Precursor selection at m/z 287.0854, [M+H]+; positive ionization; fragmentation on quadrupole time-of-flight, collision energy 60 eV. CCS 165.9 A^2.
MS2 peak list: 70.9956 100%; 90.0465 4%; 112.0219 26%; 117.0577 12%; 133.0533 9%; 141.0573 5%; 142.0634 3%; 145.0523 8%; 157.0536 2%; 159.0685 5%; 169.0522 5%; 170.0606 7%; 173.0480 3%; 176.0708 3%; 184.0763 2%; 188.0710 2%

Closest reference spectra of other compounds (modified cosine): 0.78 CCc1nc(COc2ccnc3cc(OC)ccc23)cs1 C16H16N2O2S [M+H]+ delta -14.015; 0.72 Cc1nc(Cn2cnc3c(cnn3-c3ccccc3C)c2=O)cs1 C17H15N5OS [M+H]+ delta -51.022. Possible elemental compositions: C15H14N2O2S (+1.8 ppm), C7H18N4O4S2 (+4.1 ppm), C7H19ClN6S2 (-7.0 ppm), C17H15ClO2 (+7.2 ppm), C11H20ClFO3S (-8.6 ppm); 43 CHNOPSFCl formulas within 10 ppm. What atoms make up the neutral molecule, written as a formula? C15H14N2O2S. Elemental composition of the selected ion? C15H15N2O2S+. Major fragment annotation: 133.0533 C8H7NO+; 117.0577 C8H7N+; 112.0219 C5H6NS+. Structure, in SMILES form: COc1ccc2c(OCc3csc(C)n3)ccnc2c1.
